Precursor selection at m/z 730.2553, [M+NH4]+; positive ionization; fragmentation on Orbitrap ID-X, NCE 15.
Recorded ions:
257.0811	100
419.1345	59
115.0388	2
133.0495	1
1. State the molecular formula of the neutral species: C32H40O18
2. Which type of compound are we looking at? Flavonoid glycosides
3. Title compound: Glucoquiritin apioside
4. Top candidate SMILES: O=C1CC(c2ccc(OC3OC(CO)C(O)C(O)C3OC3OCC(O)(CO)C3O)cc2)Oc2cc(OC3OC(CO)C(O)C(O)C3O)ccc21
5. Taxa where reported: Glycyrrhiza uralensis, Glycyrrhiza inflata
